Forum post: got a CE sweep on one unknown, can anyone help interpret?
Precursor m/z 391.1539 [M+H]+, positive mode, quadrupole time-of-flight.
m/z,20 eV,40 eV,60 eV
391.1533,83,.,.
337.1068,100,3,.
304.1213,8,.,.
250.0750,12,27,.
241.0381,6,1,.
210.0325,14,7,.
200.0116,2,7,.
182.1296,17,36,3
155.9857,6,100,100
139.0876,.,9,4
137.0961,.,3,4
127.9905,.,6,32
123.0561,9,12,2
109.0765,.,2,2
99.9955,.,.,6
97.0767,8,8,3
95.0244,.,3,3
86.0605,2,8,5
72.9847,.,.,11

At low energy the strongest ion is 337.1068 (C15H18ClN4O3+), but at high energy 155.9857 (C6H3ClNO2+) outgrows it.
Fragments: 337.1068 C15H18ClN4O3+; 210.0325 C10H9ClNO2+; 182.1296 C9H16N3O+; 155.9857 C6H3ClNO2+; 127.9905 C5H3ClNO+; 123.0561 C6H7N2O+
Formula: C19H23ClN4O3
Name: 4-[5-chloro-6-(cyclopropylmethoxy)pyridine-3-carbonyl]-2-(1-ethyl-1H-pyrazol-4-yl)morpholine
Smiles: C(Oc1ncc(C(=O)N2CCOC(c3cnn(CC)c3)C2)cc1Cl)C1CC1
